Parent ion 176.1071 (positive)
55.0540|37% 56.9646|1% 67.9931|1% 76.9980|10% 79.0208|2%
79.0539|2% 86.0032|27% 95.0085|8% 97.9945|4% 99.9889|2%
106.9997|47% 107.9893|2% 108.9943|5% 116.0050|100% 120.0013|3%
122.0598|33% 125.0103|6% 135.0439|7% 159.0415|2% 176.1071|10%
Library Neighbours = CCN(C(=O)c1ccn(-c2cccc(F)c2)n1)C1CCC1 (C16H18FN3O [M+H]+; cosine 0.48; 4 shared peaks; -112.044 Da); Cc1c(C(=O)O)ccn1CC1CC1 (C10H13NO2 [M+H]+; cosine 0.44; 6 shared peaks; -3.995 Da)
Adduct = [M+H-H2O]+
Formula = C11H15NO2
Instrument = Orbitrap ID-X
Collision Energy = 30% (normalized)
